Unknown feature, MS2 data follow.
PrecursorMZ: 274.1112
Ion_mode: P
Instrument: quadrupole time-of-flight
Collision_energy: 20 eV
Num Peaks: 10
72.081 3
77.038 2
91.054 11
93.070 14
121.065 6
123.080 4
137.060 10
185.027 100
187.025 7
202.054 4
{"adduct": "[M+H]+", "formula": "C12H19NO4S", "smiles": "CCC(CO)NS(=O)(=O)c1cc(C)ccc1OC", "name": "N-(1-hydroxybutan-2-yl)-2-methoxy-5-methylbenzene-1-sulfonamide"}
